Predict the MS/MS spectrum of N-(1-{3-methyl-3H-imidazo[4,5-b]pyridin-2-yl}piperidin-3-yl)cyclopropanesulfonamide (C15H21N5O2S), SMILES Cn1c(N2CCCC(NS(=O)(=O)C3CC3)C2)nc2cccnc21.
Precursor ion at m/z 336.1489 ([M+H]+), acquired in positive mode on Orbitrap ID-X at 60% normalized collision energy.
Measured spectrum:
[133.0632, 64] = C7H7N3+
[134.0710, 42] = C7H8N3+
[147.0789, 44]
[148.0741, 47] = C7H8N4+
[149.0819, 92] = C7H9N4+
[161.0820, 823] = C8H9N4+
[162.0897, 50] = C8H10N4+
[173.0821, 67] = C9H9N4+
[187.0976, 999] = C10H11N4+
[201.1133, 72] = C11H13N4+
[215.1291, 314] = C12H15N4+
[336.1485, 52] = C15H22N5O2S+
